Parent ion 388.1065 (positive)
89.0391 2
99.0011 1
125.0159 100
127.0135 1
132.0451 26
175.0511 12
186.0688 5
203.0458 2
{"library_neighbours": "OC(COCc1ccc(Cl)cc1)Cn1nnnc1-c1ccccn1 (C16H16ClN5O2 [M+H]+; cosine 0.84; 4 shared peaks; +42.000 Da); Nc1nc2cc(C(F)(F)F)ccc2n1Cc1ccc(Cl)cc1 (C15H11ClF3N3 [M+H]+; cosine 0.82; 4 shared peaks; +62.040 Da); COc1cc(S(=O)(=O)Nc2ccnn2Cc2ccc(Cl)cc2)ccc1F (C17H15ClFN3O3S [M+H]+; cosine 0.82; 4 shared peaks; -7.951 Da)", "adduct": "[M+H]+", "neutral_mass": "387.0986", "formula": "C19H18ClN3O4", "rdbe": "12", "smiles": "O=C(Cn1c(=O)[nH]c(=O)c2ccccc21)N(CCO)Cc1ccc(Cl)cc1", "instrument": "Bruker timsTOF Pro 2", "collision_energy": "40 eV", "ccs": "189.6"}
